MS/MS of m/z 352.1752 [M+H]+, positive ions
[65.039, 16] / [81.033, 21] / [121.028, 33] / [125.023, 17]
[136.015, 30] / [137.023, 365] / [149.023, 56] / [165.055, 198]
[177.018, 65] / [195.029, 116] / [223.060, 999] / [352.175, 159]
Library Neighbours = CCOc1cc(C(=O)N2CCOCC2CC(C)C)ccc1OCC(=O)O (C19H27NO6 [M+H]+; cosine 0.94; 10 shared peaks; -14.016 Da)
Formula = C18H25NO6
Fragments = 223.060 C11H11O5+, 165.055 C9H9O3+, 137.023 C7H5O3+
Smiles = CCOc1cc(C(=O)N(C)CC2CCCCO2)ccc1OCC(=O)O
Instrument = Orbitrap ID-X
Collision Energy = stepped or merged NCE 20/30/60
